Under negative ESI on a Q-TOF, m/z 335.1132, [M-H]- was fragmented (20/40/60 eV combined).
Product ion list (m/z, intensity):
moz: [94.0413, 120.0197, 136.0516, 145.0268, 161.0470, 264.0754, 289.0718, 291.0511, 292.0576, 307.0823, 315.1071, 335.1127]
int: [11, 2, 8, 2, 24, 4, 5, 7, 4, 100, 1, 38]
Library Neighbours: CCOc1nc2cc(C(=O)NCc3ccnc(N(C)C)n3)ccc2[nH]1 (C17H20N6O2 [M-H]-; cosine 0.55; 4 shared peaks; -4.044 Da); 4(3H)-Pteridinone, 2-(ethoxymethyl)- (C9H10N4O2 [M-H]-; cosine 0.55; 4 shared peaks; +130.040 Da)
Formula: C16H15F3N4O
Precursor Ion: C16H14F3N4O-
Smiles: Nc1ncncc1C(=O)NC1(c2cccc(C(F)(F)F)c2)CCC1
Name: 4-amino-N-{1-[3-(trifluoromethyl)phenyl]cyclobutyl}pyrimidine-5-carboxamide
